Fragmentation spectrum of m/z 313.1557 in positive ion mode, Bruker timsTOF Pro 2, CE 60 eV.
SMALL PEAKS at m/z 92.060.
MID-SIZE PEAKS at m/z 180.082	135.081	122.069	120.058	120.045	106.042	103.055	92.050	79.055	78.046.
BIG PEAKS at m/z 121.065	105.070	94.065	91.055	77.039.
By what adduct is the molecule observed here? [M+H]+. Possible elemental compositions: C12H26Cl2N4O (+0.2 ppm), C9H22FN6O3P (+2.9 ppm), C18H20N2O3 (+3.3 ppm), C9H25N6O2PS (-4.2 ppm); 37 CHNOPSFCl formulas within 10 ppm. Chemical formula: C18H20N2O3. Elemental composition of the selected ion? C18H21N2O3+. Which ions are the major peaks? 135.081 C9H11O+, 121.065 C8H9O+, 105.070 C8H9+, 103.055 C8H7+, 94.065 C6H8N+, 92.050 C6H6N+, 91.055 C7H7+, 77.039 C6H5+. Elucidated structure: CNC(=O)c1cccc(NC(=O)CCc2cccc(OC)c2)c1.
